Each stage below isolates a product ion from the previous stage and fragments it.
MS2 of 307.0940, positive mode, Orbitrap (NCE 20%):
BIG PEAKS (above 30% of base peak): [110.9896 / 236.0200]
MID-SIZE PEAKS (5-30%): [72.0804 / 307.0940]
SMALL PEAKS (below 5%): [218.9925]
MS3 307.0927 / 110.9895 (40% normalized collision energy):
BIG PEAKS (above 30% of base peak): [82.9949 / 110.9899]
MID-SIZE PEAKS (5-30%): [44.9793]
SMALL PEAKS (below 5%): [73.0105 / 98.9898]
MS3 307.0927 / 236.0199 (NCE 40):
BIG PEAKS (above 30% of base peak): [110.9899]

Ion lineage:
C15H19N2OS2+, minus C10H16N2S gives C5H3OS+
C15H19N2OS2+, minus C4H9N gives C11H10NOS2+
1. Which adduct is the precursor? [M+H]+
2. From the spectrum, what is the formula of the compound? C15H18N2OS2
3. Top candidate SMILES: O=C(NCC(c1ccsc1)N1CCCC1)c1cccs1
